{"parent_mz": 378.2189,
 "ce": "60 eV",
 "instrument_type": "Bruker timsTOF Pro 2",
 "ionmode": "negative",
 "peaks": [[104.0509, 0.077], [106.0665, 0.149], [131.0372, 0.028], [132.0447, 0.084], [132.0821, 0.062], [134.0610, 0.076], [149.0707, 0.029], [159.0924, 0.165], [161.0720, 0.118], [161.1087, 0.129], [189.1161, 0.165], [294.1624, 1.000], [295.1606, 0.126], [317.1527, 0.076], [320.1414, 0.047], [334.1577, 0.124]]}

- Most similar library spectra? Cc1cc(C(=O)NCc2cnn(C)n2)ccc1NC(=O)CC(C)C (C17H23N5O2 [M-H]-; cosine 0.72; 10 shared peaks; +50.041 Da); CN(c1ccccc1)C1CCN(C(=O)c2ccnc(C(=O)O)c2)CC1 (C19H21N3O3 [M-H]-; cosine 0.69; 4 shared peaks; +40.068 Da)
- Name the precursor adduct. [M-H]-
- Monoisotopic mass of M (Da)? 379.2260
- Elemental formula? C23H29N3O2
- Peak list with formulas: 294.1624 C18H20N3O-; 189.1161 C12H15NO-; 159.0924 C10H11N2-
- Compute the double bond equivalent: 11
- Substructure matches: amide, benzene ring, pyridine, piperidine
- In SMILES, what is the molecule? Cc1cc(C(=O)N2CCC(c3ccncc3)CC2)ccc1NC(=O)CC(C)C
- Annotated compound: 3-methyl-N-{2-methyl-4-[4-(pyridin-4-yl)piperidine-1-carbonyl]phenyl}butanamide
